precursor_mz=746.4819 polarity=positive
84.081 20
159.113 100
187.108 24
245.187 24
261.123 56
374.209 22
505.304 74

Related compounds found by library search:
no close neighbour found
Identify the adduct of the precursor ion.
[M+H]+
Give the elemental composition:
C38H63N7O8
Identify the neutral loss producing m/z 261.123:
C24H47N5O5
Structure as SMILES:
O=C(NC(CC(C)C)C(=O)O)C(NC(=O)C(Cc1ccc(O)cc1)NC(=O)C1CCCN1C(=O)C(NC(=O)C(N)CCCCN)C(C)CC)C(C)CC
What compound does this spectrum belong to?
Neuromedin N
Instrument:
Orbitrap ID-X
CE:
20% (normalized)
